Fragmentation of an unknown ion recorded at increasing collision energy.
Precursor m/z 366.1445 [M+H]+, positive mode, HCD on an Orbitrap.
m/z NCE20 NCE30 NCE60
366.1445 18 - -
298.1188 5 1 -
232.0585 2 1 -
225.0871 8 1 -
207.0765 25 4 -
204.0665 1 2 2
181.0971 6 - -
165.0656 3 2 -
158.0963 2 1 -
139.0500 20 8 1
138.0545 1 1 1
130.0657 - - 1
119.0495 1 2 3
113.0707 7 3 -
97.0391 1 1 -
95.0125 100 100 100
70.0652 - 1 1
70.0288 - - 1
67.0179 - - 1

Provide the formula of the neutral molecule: C20H19N3O4. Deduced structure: Cc1ccc(-c2cc(C(=O)N3CCN(C(=O)c4ccco4)CC3)no2)cc1.
